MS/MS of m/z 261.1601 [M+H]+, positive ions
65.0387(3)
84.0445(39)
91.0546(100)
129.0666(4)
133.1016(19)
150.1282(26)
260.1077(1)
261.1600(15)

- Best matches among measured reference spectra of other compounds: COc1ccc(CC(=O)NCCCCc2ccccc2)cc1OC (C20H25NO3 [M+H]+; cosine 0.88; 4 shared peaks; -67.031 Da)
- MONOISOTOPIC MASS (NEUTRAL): 260.1525
- Candidate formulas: C8H20N8S (-1.3 ppm), C15H20N2O2 (+1.3 ppm), C13H25O3P (-5.0 ppm), C10H20F4N2O (+6.3 ppm); 8 CHNOPSFCl formulas within 10 ppm
- Molecular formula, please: C15H20N2O2
- Determine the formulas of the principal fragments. 150.1282 C10H16N+, 91.0546 C7H7+, 84.0445 C4H6NO+
- What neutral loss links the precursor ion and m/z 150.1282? C5H5NO2
- Marker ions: 91.0546 = benzyl/tropylium
- What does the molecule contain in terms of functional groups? amide; lactam; benzene ring
- Annotation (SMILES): c1ccccc1C(CC)CNC(=O)C1CCC(=O)N1
- Instrument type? Bruker timsTOF Pro 2
- Collision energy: 20/40/60 eV combined
- Collision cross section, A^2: 160.5
